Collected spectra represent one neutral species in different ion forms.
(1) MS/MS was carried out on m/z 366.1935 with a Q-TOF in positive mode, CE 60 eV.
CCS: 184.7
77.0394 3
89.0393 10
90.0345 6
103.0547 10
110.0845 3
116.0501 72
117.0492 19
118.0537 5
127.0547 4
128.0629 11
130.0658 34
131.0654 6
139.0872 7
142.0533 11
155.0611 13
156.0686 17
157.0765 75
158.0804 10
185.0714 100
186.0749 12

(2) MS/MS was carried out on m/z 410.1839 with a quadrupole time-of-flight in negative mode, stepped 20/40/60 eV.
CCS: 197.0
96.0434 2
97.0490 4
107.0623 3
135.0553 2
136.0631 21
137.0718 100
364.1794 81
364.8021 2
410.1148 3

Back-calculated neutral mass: 365.1862 from 366.1935 as [M+H]+; 365.1857 from 410.1839 as [M+HCOO]-.
FORMULA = C20H23N5O2
FRAGMENTS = from the [M+H]+ precursor, 185.0714 C11H9N2O+; 157.0765 C10H9N2+; 156.0686 C10H8N2+; 130.0658 C9H8N+; 116.0501 C8H6N+
SMILES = Cc1n[nH]c(C)c1C1COCCN1C(=O)c1ccc(-n2nccc2C)cc1
